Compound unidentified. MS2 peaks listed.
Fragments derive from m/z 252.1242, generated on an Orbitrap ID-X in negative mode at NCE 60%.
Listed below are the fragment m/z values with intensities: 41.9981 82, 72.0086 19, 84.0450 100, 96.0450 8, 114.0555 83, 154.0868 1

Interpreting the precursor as [M-H]- gives M = 252.1242 + 1.0073, i.e. 253.1315 Da.
Note: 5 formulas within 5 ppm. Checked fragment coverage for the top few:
C13H19NO4 +0.3 ppm, 100%
C8H20ClN5O2 +3.6 ppm, 97%
C10H20FNO5 -4.2 ppm, 97%
C7H20N5O3P +4.3 ppm, 100%
Parsimony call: C13H19NO4 (+0.3 ppm, RDBE 5) beats C7H20N5O3P, which covers the fragments equally but needs more heteroatom kinds.
Annotated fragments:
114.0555 C5H8NO2-, loss of C8H10O2
96.0450 C5H6NO-, loss of C8H12O3
84.0450 C4H6NO-, loss of C9H12O3
72.0086 C2H2NO2-, loss of C11H16O2
41.9981 CNO-, loss of C12H18O3; cyanate
Our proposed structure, O=C(NC1C2CCC(C2)C1C(=O)O)C1CCCO1, matches the formula C13H19NO4.
